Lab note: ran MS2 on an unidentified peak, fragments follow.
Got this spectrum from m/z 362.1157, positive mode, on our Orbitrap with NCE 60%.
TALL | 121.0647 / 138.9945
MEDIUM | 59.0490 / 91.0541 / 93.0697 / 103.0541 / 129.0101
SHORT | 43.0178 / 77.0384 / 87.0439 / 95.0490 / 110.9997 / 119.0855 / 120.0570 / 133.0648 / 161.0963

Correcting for [M+H]+, the parent compound comes out at 362.1157 - 1.0073 = 361.1084 Da.
Mass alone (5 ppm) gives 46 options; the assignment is C19H20ClNO4, error +0.9 ppm, RDBE 10.
Assign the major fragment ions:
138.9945 C7H4ClO+, loss of C12H17NO3
121.0647 C8H9O+, loss of C11H12ClNO3
103.0541 C8H7+, loss of C11H14ClNO4
93.0697 C7H9+, loss of C12H12ClNO4
91.0541 C7H7+, loss of C12H14ClNO4; benzyl/tropylium
59.0490 C3H7O+, loss of C16H14ClNO3
The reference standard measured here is bezafibrate, C19H20ClNO4, CC(C)(Oc1ccc(CCNC(=O)c2ccc(Cl)cc2)cc1)C(=O)O.
Chemical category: Phenoxyacetic acid derivatives
